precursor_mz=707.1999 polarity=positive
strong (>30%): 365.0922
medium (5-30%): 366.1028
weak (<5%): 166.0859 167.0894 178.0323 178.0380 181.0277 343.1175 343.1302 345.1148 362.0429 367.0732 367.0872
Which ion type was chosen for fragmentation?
[2M+Na]+
Monoisotopic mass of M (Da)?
342.1038
Formula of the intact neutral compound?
C18H18N2O3S
What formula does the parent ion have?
C36H36N4NaO6S2+
Functional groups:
amide; benzene ring; thiophene
SMILES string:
Cc1oc(-c2ccsc2)nc1COc1ccc(C(=O)N(C)C)cc1
Which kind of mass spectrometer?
Bruker timsTOF Pro 2
Collision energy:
40 eV
Collision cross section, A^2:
254.6
